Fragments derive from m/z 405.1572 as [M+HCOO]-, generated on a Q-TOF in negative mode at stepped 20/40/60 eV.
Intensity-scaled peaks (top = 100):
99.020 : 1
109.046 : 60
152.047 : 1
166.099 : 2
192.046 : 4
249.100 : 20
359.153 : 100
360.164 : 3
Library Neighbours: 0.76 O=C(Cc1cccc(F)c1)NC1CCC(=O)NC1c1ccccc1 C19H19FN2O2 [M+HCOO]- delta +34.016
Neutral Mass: 360.1598
Formula: C18H21FN4O3
Fragments: 359.153 C18H20FN4O3-; 249.100 C11H13N4O3-; 192.046 C10H7FNO2-; 109.046 C7H6F-
Smiles: Cc1noc(C2CCN(C(=O)CNC(=O)Cc3cccc(F)c3)CC2)n1
Name: 2-(3-fluorophenyl)-N-{2-[4-(3-methyl-1,2,4-oxadiazol-5-yl)piperidin-1-yl]-2-oxoethyl}acetamide
